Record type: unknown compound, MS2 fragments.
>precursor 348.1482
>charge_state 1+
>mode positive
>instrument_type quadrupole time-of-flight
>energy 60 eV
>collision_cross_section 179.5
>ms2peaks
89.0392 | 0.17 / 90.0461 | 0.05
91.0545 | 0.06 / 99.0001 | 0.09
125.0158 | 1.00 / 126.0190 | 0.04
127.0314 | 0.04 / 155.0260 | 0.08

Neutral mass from [M+H]+: 348.1482 - 1.0073 = 347.1409 Da.
Accurate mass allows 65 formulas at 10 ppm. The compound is C18H22ClN3O2 (+2.5 ppm, 9 rings plus double bonds).
Main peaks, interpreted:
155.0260 C8H8ClO+, loss of C10H15N3O
127.0314 C7H8Cl+, loss of C11H15N3O2
125.0158 C7H6Cl+, loss of C11H17N3O2; chlorobenzyl
99.0001 C5H4Cl+, loss of C13H19N3O2
91.0545 C7H7+, loss of C11H16ClN3O2; benzyl/tropylium
89.0392 C7H5+, loss of C11H18ClN3O2
Substructure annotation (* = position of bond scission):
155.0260 *Cc1c(Cl)cccc1OC
127.0314 *Cc1c(*)cccc1Cl
125.0158 *Cc1c(*)cccc1Cl
Taken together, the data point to COc1cccc(Cl)c1CNC1(c2noc(C3CC3)n2)CCCC1 (C18H22ClN3O2).
